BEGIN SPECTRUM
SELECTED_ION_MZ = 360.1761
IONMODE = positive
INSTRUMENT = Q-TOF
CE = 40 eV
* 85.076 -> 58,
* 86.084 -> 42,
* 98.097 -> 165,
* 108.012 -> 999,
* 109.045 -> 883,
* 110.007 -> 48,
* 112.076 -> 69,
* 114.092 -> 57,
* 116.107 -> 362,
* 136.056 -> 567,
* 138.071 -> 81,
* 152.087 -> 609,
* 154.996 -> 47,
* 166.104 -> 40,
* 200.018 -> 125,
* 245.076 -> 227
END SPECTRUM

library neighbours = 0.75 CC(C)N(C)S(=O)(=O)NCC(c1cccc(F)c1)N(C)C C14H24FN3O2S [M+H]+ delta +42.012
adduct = [M+H]+
candidate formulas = C21H23F2NO2 (-2.4 ppm), C16H26FN3O3S (+2.6 ppm), C17H27FNO4P (+7.4 ppm), C13H28Cl2FN5O (+9.3 ppm); 60 CHNOPSFCl formulas within 10 ppm
formula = C16H26FN3O3S
fragments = 152.087 C9H11FN+, 109.045 C7H6F+, 108.012 C2H6NO2S+
diagnostic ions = 109.045 = fluorobenzyl
smiles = O1C(C)CN(S(=O)(=O)NCC(c2cccc(F)c2)N(C)C)CC1C
